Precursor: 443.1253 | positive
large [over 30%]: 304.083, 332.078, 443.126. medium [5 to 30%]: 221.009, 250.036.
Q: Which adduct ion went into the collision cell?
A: [M+H]+
Q: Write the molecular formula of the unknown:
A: C20H21F3N2O4S
Q: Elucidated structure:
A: O=C(Nc1ccc(F)cc1)C1CCN(S(=O)(=O)c2ccc(OCC(F)F)cc2)CC1
Q: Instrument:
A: Bruker timsTOF Pro 2
Q: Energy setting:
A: 20 eV
Q: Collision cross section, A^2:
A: 201.2
